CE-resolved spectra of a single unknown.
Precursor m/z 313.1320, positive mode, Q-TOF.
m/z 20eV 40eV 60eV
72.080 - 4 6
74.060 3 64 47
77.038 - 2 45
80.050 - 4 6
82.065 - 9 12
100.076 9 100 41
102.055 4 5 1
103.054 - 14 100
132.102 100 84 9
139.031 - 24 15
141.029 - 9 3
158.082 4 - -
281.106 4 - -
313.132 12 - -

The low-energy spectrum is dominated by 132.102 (C6H14NO2+), the high-energy spectrum by 103.054 (C8H7+).
Give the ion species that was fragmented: [M+H]+
What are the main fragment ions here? 139.031 C8H8Cl+; 132.102 C6H14NO2+; 103.054 C8H7+; 100.076 C5H10NO+; 82.065 C5H8N+; 77.038 C6H5+; 74.060 C3H8NO+
From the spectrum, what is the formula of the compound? C15H21ClN2O3
Molecular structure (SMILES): COCC1CN(C(=O)NCCc2ccccc2Cl)CCO1
Compound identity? N-[2-(2-chlorophenyl)ethyl]-2-(methoxymethyl)morpholine-4-carboxamide
